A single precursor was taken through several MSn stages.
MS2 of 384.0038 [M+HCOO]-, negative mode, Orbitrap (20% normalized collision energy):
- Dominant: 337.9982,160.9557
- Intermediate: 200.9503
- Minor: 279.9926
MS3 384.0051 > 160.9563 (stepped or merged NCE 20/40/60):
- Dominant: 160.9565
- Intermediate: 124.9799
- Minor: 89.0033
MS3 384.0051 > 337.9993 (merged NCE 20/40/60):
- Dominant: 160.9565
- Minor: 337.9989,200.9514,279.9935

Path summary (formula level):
C16H12Cl2NO6- -(C10H9NO5)-> C6H3Cl2O-
C16H12Cl2NO6- -(CH2O2)-> C15H10Cl2NO4-
So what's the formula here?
C15H11Cl2NO4
Proposed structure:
O=C(COc1ccc(Cl)cc1Cl)Nc1ccc2c(c1)OCO2
Compound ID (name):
N-(1,3-benzodioxol-5-yl)-2-(2,4-dichlorophenoxy)acetamide
